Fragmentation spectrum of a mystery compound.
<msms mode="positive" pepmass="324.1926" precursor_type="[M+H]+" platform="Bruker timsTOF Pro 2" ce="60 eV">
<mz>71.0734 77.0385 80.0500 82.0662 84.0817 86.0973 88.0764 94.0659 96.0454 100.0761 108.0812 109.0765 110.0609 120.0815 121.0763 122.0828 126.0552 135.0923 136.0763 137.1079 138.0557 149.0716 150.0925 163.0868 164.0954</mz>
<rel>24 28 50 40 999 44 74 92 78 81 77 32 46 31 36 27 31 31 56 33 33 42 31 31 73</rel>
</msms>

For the [M+H]+ case the neutral comes to 324.1926 - 1.0073 = 323.1853 Da.
Got 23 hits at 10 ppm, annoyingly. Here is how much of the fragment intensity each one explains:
C16H25N3O4 +2.5 ppm, 97%
C14H22FN7O -5.1 ppm, 94%
C10H26N7O3P +5.7 ppm, 83%
C21H25NO2 -9.9 ppm, 84%
Since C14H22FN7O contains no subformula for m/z 138.0557, and C16H25N3O4 yields C7H8NO2+, the latter is preferred.
Preferred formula C16H25N3O4 -- +2.5 ppm, RDBE 6, strongest fragment support.
Formulas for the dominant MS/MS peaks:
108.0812 C7H10N+, loss of C9H16N2O4
100.0761 C5H10NO+, loss of C11H16N2O3; methylene-morpholinium
96.0454 C5H6NO+, loss of C11H20N2O3
94.0659 C6H8N+, loss of C10H18N2O4
84.0817 C5H10N+, loss of C11H16N2O4
Fragment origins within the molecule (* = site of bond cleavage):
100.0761 *NC(C(*)=O)C(C)C
96.0454 *NC(C(*)=O)C(C)C
84.0817 *CNC(*)C(C)C
Everything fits C1OCCc2onc(CNC(C(=O)N3CCOCC3)C(C)C)c21, a C16H25N3O4 molecule.
